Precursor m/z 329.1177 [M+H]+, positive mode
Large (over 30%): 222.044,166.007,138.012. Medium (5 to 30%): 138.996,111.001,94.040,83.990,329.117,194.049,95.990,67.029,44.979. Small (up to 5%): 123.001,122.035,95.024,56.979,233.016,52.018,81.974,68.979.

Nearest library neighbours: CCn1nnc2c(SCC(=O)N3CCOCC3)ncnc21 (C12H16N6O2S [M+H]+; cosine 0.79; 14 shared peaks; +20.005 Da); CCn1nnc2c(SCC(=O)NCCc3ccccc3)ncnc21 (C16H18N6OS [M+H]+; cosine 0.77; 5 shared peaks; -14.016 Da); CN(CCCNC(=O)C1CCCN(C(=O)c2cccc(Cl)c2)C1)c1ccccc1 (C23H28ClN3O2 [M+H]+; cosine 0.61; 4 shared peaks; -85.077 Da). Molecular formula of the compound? C15H16N6OS. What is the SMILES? CCn1nnc2c(SCC(=O)N(C)c3ccccc3)ncnc21. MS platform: Orbitrap ID-X, MSn scans merged into one pseudo-MS2. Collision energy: stepped or merged NCE 15/20/30/40/60.
